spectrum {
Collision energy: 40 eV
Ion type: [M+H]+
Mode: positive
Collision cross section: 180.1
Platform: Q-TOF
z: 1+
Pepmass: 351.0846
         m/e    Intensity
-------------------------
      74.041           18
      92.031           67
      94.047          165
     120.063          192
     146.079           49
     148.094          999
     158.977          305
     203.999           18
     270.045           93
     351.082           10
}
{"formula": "C15H18Cl2F2N2O", "smiles": "O=C(Cc1ccc(Cl)c(Cl)c1)NC1CCN(CC(F)F)CC1"}
